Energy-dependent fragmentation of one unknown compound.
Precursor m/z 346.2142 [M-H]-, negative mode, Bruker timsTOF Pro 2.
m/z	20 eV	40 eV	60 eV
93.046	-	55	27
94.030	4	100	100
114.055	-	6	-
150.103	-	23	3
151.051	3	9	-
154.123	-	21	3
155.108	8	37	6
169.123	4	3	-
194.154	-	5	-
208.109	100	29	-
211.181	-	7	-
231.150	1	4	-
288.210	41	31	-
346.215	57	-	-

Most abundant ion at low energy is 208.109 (C10H14N3O2-); at high energy it is 94.030 (C5H4NO-).
1. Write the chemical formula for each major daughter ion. 288.210 C17H26N3O-, 208.109 C10H14N3O2-, 154.123 C9H16NO-, 150.103 C8H12N3-, 94.030 C5H4NO-, 93.046 C5H5N2-
2. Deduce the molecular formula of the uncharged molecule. C19H29N3O3
3. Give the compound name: N-[(2R)-1-[(4,4-dimethylcyclohexyl)formamido]propan-2-yl]-2-(pyridin-3-yloxy)acetamide
4. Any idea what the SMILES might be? CC(CNC(=O)C1CCC(C)(C)CC1)NC(=O)COc1cccnc1
